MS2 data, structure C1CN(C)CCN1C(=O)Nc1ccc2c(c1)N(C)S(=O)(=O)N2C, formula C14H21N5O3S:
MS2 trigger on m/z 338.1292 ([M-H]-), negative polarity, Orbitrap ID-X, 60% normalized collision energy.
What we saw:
30-100%: 41.9980 146.0715 158.0350 172.0508
5-30%: 159.0425 174.0664 258.1348 274.1656
